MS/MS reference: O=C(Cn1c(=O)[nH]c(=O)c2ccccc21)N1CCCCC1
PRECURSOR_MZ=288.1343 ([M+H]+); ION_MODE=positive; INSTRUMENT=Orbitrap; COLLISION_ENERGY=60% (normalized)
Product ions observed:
# intense (>30%)
86.0962 [C5H12N+]; 132.0443
# moderate (5-30%)
150.0549
# faint (<5%)
104.0493; 105.0333
